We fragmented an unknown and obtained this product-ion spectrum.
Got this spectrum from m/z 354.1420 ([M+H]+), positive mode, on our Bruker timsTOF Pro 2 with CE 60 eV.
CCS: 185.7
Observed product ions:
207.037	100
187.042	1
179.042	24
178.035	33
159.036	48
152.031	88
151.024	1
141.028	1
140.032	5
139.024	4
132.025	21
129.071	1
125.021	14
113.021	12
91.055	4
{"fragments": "207.037 C10H5F2N2O+, 179.042 C9H5F2N2+, 178.035 C9H4F2N2+, 113.021 C6H3F2+", "formula": "C20H17F2N3O", "rdbe": "13", "smiles": "C1CC(c2ccccc2)CN1C(=O)c1ccn(-c2ccc(F)cc2F)n1"}
